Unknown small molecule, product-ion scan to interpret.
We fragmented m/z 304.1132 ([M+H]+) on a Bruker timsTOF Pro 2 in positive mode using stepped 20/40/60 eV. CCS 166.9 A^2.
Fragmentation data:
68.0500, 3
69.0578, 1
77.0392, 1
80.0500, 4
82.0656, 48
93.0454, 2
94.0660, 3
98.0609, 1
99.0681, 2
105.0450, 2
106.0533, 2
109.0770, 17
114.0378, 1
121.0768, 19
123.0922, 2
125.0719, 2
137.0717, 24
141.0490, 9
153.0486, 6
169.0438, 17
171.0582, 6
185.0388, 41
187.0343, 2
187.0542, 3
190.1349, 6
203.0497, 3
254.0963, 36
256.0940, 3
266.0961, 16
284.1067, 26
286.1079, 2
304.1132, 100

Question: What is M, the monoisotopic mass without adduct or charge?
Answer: 303.1053
Question: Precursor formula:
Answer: C12H19FN3O3S+
Question: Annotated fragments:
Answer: 284.1067 C12H18N3O3S+, 266.0961 C12H16N3O2S+, 254.0963 C11H16N3O2S+, 82.0656 C5H8N+, 80.0500 C5H6N+, 68.0500 C4H6N+
Question: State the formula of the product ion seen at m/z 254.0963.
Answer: C11H16N3O2S+
Question: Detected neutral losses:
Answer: FH (hydrogen fluoride) to 284.1067
Question: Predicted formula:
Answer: C12H18FN3O3S
Question: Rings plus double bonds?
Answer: 5
Question: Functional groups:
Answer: alcohol, sulfonamide, pyrrolidine, imidazole
Question: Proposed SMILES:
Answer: C1CC(F)(CO)CN1S(=O)(=O)c1cn2c(n1)CCCC2
Question: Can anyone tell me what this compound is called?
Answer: (3-fluoro-1-{5H,6H,7H,8H-imidazo[1,2-a]pyridine-2-sulfonyl}pyrrolidin-3-yl)methanol
